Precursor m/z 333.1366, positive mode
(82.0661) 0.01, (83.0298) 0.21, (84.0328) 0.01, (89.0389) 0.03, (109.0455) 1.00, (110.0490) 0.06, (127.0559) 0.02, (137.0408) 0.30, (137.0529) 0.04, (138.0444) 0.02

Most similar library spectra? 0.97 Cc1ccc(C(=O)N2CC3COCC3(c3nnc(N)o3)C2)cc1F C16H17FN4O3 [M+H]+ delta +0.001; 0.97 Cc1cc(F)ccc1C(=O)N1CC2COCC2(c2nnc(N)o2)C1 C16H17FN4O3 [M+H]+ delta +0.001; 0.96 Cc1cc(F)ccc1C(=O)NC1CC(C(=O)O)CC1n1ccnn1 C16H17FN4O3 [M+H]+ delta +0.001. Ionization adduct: [M+H]+. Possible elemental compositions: C16H17FN4O3 (+2.6 ppm), C10H18FN8O2P (+5.7 ppm), C14H27Cl2FO3 (-8.4 ppm); 66 CHNOPSFCl formulas within 10 ppm. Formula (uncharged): C16H17FN4O3. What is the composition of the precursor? C16H18FN4O3+. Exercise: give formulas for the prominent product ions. 137.0408 C8H6FO+; 109.0455 C7H6F+. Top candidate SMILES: Cc1ccc(C(=O)NC2CC(C(=O)O)CC2n2ccnn2)cc1F. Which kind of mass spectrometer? Bruker timsTOF Pro 2. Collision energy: 60 eV. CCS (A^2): 178.6.
